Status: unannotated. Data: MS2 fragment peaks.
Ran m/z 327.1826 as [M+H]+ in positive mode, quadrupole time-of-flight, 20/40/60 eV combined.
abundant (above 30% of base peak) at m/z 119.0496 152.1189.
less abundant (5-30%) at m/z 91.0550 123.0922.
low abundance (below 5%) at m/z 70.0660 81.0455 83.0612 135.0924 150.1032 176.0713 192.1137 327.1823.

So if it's [M+H]+, the molecule itself is 327.1826 - 1.0073 = 326.1753 Da.
Taking C18H22N4O2 from the 32 candidates at 10 ppm (+3.2 ppm error, RDBE 10).
Product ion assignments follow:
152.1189 C8H14N3+, loss of C10H9NO2
123.0922 C7H11N2+, loss of C11H12N2O2
119.0496 C8H7O+, loss of C10H16N4O
91.0550 C7H7+, loss of C11H16N4O2
83.0612 C4H7N2+, loss of C14H16N2O2
These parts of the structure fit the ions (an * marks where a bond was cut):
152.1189 *N1CCCC(c2ccn[nH]2)C1
119.0496 *C(=O)c1ccccc1C
91.0550 *c1ccccc1C
83.0612 *C(*)c1ccn[nH]1
Identified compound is 2-methyl-N-{2-oxo-2-[3-(1H-pyrazol-5-yl)piperidin-1-yl]ethyl}benzamide; C18H22N4O2; Cc1ccccc1C(=O)NCC(=O)N1CCCC(c2ccn[nH]2)C1
